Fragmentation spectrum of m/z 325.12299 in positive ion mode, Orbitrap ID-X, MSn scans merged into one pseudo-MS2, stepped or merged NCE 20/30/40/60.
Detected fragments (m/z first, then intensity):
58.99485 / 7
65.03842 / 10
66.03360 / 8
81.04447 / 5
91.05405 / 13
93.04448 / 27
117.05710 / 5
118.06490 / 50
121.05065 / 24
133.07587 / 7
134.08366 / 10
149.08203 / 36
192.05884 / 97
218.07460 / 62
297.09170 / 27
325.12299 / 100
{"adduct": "[M+H]+", "candidate_formulas": "C16H16N6S (0.0 ppm), C11H19F2N4O3P (-1.8 ppm), C12H19ClF2N4O2 (-2.3 ppm); 30 CHNOPSFCl formulas within 5 ppm", "formula": "C16H16N6S", "fragments": "297.09170 C14H13N6S+; 93.04448 C5H5N2+; 91.05405 C7H7+; 81.04447 C4H5N2+; 66.03360 C4H4N+", "smiles": "CCn1nc(C)cc1-c1nn2c(-c3ccc(C)cc3)nnc2s1"}
